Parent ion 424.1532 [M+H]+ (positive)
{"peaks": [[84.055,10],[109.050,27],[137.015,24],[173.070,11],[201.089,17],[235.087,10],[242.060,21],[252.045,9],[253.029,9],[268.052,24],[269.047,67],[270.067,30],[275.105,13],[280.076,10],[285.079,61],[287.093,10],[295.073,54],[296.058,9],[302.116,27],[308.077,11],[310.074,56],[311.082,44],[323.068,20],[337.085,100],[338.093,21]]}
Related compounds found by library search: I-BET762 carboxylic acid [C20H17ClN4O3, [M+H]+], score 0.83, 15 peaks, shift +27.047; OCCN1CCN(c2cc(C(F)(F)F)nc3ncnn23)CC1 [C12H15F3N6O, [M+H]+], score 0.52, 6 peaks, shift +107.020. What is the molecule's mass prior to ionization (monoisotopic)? 423.1462. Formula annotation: C22H22ClN5O2. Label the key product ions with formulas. 337.085 C18H14ClN4O+; 310.074 C17H13ClN3O+; 302.116 C15H17ClN5+; 285.079 C16H14ClN2O+; 270.067 C17H8N3O+; 268.052 C16H11ClNO+; 173.070 C10H9N2O+; 84.055 C3H6N3+. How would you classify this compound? Organoheterocyclic compounds > Benzodiazepines > 1,4-benzodiazepines. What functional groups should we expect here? amide; methoxy; benzene ring; aryl chloride. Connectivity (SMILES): c1cc(OC)cc2c1-n1c(C)nnc1C(CC(=O)NCC)N=C2c1ccc(Cl)cc1. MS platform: Orbitrap ID-X. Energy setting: 60% (normalized).
